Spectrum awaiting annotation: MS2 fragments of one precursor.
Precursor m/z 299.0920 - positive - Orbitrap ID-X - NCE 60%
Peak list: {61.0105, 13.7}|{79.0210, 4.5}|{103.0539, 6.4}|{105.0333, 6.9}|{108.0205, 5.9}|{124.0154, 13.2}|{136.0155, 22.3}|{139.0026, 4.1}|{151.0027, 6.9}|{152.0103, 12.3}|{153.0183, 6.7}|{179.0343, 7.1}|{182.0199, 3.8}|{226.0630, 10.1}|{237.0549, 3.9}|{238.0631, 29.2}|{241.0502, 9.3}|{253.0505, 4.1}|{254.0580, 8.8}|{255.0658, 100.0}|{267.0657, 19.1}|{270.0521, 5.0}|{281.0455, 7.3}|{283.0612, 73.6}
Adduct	[M+H]+
Formula	C17H14O5
Smiles	COc1cc(O)c2c(=O)cc(-c3ccccc3)oc2c1OC
Name	Moslosooflavone
Reported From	Andrographis paniculata, Uvaria rufa, Mosla soochowensis, Mosla soochouensis and others
